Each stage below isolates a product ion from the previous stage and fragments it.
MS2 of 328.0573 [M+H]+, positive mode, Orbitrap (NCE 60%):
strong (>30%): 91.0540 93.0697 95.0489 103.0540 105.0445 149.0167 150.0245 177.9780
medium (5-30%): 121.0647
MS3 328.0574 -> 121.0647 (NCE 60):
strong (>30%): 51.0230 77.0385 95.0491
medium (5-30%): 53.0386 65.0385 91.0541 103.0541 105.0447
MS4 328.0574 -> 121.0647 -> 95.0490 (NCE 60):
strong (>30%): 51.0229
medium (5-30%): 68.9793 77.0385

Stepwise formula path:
C16H14N3OS2+ -(C8H5N3S2)-> C8H9O+ -(C2H2)-> C6H7O+
Q: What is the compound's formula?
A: C16H13N3OS2
Q: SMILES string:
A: c1ccc(OCCSc2nnc3sc4ccccc4n23)cc1
